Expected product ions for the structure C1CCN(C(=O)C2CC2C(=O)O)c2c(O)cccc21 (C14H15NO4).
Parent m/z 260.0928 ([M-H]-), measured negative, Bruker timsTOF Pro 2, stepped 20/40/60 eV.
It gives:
71.013(3%)
111.008(7%)
120.045(32%)
128.050(5%)
130.066(11%)
132.082(13%)
146.061(4%)
148.077(100%)
160.077(43%)
188.072(7%)
188.108(8%)
260.093(22%)
Ion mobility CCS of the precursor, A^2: 157.3
